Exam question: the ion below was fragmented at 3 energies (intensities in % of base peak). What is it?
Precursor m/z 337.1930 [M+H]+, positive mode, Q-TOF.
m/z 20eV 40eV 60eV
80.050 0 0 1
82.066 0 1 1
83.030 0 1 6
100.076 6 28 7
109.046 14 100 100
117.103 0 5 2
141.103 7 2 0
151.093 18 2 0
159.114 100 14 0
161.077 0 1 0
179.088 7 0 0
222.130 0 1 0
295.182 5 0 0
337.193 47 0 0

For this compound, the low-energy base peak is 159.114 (C7H15N2O2+) and the high-energy base peak is 109.046 (C7H6F+).
1. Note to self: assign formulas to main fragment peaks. 159.114 C7H15N2O2+, 151.093 C10H12F+, 109.046 C7H6F+, 100.076 C5H10NO+
2. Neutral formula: C18H25FN2O3
3. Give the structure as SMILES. CC(=O)NCC1CN(C(=O)C(C)CCc2ccccc2F)CCO1
4. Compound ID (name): N-({4-[4-(2-fluorophenyl)-2-methylbutanoyl]morpholin-2-yl}methyl)acetamide
